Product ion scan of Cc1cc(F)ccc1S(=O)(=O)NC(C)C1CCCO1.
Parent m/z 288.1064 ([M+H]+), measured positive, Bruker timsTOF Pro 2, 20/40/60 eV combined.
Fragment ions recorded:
70.066=2 "C4H8N+" / 79.054=4 "C6H7+" / 81.070=16 "C6H9+" / 83.030=16 / 98.098=7 "C6H12N+" / 99.081=100 "C6H11O+" / 109.046=42 "C7H6F+" / 157.013=3 "C7H6FOS+" / 173.008=7 "C7H6FO2S+" / 178.053=3 "C6H12NO3S+" / 190.033=2 "C10H8NOS+" / 216.051=2 "C9H11FNO2S+" / 288.107=4 "C13H19FNO3S+"
Collision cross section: 157.5
